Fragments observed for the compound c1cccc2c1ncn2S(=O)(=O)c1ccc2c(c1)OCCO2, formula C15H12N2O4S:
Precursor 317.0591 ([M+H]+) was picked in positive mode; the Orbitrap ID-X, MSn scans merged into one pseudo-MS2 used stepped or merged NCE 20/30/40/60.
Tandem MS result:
50.015 4
51.023 10
55.018 17
79.018 12
81.033 8
95.049 4
107.013 60
151.039 15
153.054 20
163.050 60
199.006 100
317.059 30
